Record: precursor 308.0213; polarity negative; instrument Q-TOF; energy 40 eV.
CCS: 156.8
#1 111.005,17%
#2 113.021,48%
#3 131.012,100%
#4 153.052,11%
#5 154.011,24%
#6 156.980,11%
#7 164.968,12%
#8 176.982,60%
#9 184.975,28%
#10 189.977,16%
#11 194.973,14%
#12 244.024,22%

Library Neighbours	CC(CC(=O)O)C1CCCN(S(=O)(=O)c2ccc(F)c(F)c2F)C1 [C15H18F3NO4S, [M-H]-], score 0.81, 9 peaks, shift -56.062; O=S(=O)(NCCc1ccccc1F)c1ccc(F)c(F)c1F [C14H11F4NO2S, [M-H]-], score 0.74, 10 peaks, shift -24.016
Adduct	[M-H]-
Formula	C11H10F3NO4S
Smiles	O=C(O)C1CCN(S(=O)(=O)c2ccc(F)c(F)c2F)C1
